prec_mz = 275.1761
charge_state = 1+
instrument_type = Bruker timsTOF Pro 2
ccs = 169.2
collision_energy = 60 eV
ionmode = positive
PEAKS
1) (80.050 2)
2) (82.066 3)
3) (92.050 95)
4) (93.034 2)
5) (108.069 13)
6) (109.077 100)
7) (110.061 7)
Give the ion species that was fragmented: [M+H]+
Which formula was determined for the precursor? C16H23N2O2+
What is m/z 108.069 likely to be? C6H8N2+
State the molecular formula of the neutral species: C16H22N2O2
Functional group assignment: amide; benzene ring
Identify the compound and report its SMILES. CC(=O)Nc1cccc(NC(=O)CC2CCCCC2)c1
